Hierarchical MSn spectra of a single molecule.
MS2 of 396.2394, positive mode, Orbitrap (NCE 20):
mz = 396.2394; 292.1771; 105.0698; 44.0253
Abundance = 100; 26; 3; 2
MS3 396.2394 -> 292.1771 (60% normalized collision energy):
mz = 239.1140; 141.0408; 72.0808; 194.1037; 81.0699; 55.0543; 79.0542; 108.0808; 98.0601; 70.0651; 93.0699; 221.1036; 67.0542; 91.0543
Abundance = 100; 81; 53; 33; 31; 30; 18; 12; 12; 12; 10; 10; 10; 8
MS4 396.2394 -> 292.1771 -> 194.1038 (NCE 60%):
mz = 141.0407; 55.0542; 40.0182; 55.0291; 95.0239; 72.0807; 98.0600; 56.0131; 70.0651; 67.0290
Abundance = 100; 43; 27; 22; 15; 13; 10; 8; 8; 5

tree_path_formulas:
C22H30N5O2+ -(C8H8)-> C14H22N5O2+ -(C6H10O)-> C8H12N5O+
1. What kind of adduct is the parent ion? [M+H]+
2. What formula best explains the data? C22H29N5O2
3. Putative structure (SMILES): O=C(c1nnc(N2CCC3(CCOC3)C2)n1CCc1ccccc1)N1CCCC1
